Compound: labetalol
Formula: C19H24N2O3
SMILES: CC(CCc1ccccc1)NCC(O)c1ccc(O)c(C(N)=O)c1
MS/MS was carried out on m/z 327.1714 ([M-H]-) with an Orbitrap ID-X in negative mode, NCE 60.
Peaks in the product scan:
strong (>30%): 41.9981 [CNO-] 131.0373 [C8H5NO-] 149.0480 [C8H7NO2-] 157.0402 [C9H5N2O-] 175.0506 [C9H7N2O2-] 176.0588 [C9H8N2O2-]
medium (5-30%): 106.0419 [C7H6O-] 132.0450 [C8H6NO-] 133.0528 [C8H7NO-]
